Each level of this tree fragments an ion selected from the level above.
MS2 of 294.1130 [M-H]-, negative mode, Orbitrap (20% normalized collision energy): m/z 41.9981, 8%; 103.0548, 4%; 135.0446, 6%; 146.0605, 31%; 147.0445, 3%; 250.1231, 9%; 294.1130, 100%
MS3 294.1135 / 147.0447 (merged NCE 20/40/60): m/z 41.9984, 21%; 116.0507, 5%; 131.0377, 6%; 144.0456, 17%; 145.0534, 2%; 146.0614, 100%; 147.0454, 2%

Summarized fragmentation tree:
C18H16NO3-, minus C9H9NO gives C9H7O2-
- what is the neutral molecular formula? C18H17NO3
- Tentative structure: O=C(O)c1ccc(CCNC(=O)C2Cc3ccccc32)cc1
